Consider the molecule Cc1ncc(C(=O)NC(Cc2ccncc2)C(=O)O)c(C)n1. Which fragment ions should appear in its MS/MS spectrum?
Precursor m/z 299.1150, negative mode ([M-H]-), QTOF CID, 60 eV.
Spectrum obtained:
strong (>30%): 107.061 92.050
medium (5-30%): 119.062 104.050 78.034
weak (<5%): 117.045
